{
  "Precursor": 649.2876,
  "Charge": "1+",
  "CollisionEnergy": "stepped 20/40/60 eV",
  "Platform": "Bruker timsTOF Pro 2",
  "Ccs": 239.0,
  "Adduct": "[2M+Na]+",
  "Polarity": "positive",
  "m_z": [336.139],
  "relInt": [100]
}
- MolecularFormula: C16H21F2NO3
- Any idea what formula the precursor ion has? C32H42F4N2NaO6+
- Total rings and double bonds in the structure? 6
